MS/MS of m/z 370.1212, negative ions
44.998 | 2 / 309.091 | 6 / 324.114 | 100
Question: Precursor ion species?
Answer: [M+HCOO]-
Question: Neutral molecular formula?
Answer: C18H16FN3O2
Question: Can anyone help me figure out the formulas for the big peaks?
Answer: 324.114 C18H15FN3O2-
Question: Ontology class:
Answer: Anisoles
Question: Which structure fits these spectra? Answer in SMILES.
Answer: COc1cc2c(cc1OC)-c1[nH]nc(Nc3cccc(F)c3)c1C2
Question: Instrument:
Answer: Orbitrap ID-X
Question: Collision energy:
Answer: 20% (normalized)
